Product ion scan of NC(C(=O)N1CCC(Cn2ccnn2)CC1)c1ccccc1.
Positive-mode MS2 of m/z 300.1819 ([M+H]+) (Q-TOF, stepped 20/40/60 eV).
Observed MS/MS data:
High (30-100%)	98.097 106.066 158.096 167.129 186.128 214.122 255.160 283.155 300.182
Mid (5-30%)	79.054 91.055 185.084
